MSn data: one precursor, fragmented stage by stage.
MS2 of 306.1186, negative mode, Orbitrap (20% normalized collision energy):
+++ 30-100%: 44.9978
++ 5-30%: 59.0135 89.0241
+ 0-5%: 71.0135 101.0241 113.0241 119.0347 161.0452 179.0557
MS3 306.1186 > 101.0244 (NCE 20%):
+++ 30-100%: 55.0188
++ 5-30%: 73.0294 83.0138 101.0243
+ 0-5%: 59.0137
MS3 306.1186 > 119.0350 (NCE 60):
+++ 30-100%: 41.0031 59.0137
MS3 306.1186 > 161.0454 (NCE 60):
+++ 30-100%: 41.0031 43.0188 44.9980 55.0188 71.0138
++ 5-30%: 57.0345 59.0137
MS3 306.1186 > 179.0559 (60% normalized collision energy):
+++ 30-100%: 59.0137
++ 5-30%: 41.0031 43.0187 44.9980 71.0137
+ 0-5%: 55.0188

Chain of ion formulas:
C12H20NO8- -(C8H15NO5)-> C4H5O3-
C12H20NO8- -(C8H13NO4)-> C4H7O4-
C12H20NO8- -(C6H11NO3)-> C6H9O5-
C12H20NO8- -(C6H9NO2)-> C6H11O6-
Q: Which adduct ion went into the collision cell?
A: [M+HCOO]-
Q: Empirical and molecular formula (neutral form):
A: C11H19NO6
Q: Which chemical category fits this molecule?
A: Carbohydrates and carbohydrate conjugates
Q: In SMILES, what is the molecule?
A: O(C(C)C(C)C#N)C1OC(CO)C(O)C(O)C1O
